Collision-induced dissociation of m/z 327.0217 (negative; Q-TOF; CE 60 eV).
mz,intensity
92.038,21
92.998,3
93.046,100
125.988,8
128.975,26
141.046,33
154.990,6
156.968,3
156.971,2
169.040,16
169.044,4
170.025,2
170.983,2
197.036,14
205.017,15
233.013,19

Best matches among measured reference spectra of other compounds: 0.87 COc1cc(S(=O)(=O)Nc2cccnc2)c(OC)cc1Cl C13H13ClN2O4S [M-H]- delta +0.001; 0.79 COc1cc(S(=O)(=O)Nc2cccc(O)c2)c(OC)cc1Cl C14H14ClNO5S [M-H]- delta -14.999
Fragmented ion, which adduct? [M-H]-
Elemental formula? C13H13ClN2O4S
Structural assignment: COc1cc(S(=O)(=O)Nc2ccncc2)c(OC)cc1Cl
Compound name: 4-chloro-2,5-dimethoxy-N-(pyridin-4-yl)benzene-1-sulfonamide
